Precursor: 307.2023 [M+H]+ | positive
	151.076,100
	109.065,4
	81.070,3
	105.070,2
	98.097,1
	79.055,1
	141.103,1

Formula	C17H26N2O3
Rdbe	6
Name	N-[(1-acetylpiperidin-4-yl)methyl]-2-methyl-5-(propan-2-yl)furan-3-carboxamide
Smiles	CC(=O)N1CCC(CNC(=O)c2cc(C(C)C)oc2C)CC1
Instrument	Bruker timsTOF Pro 2
Collision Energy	40 eV
Ccs	179.1
